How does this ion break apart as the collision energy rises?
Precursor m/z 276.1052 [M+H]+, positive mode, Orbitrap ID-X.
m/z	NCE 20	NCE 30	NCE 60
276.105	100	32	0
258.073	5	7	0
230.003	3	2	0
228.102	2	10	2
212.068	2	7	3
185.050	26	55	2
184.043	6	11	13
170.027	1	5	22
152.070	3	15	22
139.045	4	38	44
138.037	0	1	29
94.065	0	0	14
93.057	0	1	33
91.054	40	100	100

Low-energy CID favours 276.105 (C15H18NO2S+), whereas high-energy CID favours 91.054 (C7H7+).
Q: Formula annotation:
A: C15H17NO2S
Q: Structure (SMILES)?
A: COc1cc(C)nc(OC)c1SCc1ccccc1
